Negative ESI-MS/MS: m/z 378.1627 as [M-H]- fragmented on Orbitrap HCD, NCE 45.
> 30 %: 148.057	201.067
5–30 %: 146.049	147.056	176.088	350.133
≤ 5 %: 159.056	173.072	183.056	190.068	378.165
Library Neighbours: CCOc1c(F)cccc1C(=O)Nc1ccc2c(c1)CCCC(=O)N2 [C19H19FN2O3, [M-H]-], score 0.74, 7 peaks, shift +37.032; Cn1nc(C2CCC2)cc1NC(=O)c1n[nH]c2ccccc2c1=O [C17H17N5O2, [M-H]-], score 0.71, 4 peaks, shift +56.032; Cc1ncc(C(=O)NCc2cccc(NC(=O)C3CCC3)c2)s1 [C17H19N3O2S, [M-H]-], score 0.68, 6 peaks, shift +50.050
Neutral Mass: 379.1696
Formula: C22H22FN3O2
Neutral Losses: C2H4 (ethylene) to 350.133
Groups: amide; benzene ring; imidazole; aryl fluoride
Smiles: O=C(CCCc1ccc2[nH]c(=O)[nH]c2c1)N1CC2(CCC2)c2c(F)cccc21
